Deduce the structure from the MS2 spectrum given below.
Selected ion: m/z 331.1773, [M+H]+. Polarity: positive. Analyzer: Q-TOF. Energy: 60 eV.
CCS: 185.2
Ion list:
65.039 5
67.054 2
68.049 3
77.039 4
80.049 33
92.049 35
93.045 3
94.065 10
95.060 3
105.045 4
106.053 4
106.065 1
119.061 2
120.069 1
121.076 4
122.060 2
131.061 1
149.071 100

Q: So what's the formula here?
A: C17H22N4O3
Q: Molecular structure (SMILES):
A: COc1cccnc1CNC(=O)c1c2c(nn1C)C(C)OC(C)C2
